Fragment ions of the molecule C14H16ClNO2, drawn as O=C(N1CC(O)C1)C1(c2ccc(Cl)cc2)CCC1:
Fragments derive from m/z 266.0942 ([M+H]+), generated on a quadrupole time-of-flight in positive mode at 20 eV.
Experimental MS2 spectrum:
mz	intensity [%]	Annotation
266.095	100	C14H17ClNO2+
238.063	42	C12H13ClNO2+
210.068	8	C11H13ClNO+
193.042	5	C11H10ClO+
165.047	11	C10H10Cl+
151.031	59	C9H8Cl+
74.060	9	C3H8NO+
